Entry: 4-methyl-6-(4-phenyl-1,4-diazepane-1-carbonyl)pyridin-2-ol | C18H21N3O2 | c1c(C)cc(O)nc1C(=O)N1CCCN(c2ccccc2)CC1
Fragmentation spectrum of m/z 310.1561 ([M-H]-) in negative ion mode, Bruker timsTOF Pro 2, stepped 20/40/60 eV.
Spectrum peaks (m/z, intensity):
│ mz │ relative abundance │ assignment │
│ 92.0509 │ 0.047 │ C6H6N- │
│ 108.0456 │ 0.780 │ C6H6NO- │
│ 118.0657 │ 0.082 │ C8H8N- │
│ 175.0874 │ 0.036 │ C10H11N2O- │
│ 176.0591 │ 0.021 │ C9H8N2O2- │
│ 177.0673 │ 0.072 │ C9H9N2O2- │
│ 184.0760 │ 0.078 │ C12H10NO- │
│ 310.1567 │ 1.000 │ C18H20N3O2- │
